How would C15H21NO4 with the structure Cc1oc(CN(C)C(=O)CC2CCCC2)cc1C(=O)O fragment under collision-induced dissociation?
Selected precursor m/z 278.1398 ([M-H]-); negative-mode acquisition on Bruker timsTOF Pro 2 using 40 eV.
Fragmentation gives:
81.0321:5 124.0772:100 165.0775:10 180.1043:6
Ion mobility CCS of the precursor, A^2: 178.2
